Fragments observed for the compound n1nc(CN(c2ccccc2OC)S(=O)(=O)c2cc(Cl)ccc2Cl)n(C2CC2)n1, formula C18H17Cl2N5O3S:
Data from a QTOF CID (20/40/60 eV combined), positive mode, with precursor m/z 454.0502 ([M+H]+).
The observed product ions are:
	106.0657	7
	110.0467	3
	120.0450	46
	121.0524	18
	134.0626	15
	135.0685	30
	136.0762	41
	162.0825	3
	188.0832	10
	245.1279	100
	343.9915	4
	454.0504	17
